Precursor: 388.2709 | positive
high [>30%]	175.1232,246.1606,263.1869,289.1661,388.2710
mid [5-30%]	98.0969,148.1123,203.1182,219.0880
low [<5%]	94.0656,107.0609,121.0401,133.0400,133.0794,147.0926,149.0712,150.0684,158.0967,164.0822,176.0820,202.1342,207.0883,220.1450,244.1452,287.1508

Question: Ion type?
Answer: [M+H]+
Question: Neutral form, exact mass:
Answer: 387.2634
Question: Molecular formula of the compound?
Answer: C21H33N5O2
Question: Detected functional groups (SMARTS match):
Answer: amide; urea; pyridine; piperidine
Question: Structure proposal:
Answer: CC1CCCN(c2cc(C(=O)NCCNC(=O)NC3CCCCC3)ccn2)C1
Question: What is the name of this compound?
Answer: N-{2-[(cyclohexylcarbamoyl)amino]ethyl}-2-(3-methylpiperidin-1-yl)pyridine-4-carboxamide
Question: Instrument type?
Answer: Bruker timsTOF Pro 2
Question: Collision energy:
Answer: 20/40/60 eV combined
Question: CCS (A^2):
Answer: 204.0
